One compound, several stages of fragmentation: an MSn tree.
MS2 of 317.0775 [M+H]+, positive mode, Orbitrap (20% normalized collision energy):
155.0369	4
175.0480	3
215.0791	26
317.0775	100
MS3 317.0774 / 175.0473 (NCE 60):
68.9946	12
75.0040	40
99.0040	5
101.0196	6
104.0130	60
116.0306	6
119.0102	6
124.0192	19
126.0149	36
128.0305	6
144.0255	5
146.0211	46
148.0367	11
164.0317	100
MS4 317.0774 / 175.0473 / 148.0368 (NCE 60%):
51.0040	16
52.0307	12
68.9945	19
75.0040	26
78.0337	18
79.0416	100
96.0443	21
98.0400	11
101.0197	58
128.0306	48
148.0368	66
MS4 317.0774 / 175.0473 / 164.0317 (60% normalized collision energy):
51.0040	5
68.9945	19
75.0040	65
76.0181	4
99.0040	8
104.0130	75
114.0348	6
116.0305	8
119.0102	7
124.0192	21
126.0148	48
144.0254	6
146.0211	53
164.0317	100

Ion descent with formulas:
C13H13ClF3N4+, minus C6H7ClN2 gives C7H6F3N2+, minus CHN gives C6H5F3N+
Question: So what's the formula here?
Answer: C13H12ClF3N4
Question: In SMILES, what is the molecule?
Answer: FC(F)(F)c1ccc(N2CC(Cn3cc(Cl)cn3)C2)nc1
Question: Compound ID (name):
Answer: 2-{3-[(4-chloro-1H-pyrazol-1-yl)methyl]azetidin-1-yl}-5-(trifluoromethyl)pyridine
